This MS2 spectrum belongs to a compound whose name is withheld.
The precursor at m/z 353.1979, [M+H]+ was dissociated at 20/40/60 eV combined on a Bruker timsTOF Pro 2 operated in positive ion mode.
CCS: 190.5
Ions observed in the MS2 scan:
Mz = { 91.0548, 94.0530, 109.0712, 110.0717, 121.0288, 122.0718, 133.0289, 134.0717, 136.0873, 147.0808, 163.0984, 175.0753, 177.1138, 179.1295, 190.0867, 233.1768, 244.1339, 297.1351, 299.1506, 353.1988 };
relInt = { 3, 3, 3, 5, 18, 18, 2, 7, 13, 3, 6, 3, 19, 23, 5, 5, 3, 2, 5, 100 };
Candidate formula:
C20H24N4O2
Structure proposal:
Cc1nccc(N2CCN(C(=O)c3ccccc3OCC3CC3)CC2)n1
